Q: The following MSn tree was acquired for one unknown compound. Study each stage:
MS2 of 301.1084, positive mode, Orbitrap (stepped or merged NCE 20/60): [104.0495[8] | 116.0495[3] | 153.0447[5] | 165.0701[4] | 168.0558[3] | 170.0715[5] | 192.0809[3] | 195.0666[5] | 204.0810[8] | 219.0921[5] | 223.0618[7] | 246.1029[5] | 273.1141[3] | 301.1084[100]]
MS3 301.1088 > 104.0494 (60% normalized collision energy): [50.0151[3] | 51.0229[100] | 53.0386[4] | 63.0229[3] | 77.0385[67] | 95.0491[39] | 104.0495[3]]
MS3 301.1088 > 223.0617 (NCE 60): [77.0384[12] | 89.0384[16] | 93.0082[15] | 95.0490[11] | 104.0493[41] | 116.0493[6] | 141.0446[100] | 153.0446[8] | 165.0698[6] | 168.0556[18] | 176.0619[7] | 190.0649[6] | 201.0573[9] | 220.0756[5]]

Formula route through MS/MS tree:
C18H13N4O+ -(C6H6)-> C12H7N4O+
- What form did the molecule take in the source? [M+H]+
- Give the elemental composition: C18H12N4O
- Structure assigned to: 6,7-diphenylpteridin-4-ol
- Structure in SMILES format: O=c1ncnc2[nH]c(-c3ccccc3)c(-c3ccccc3)nc1-2
